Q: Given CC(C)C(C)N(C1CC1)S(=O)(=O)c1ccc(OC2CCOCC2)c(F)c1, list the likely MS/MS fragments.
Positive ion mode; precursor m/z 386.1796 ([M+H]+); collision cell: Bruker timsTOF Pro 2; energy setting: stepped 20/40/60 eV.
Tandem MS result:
98.061:3
111.025:100 C6H4FO+
126.129:35 C8H16N+
174.186:10
367.133:5
CCS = 297.4
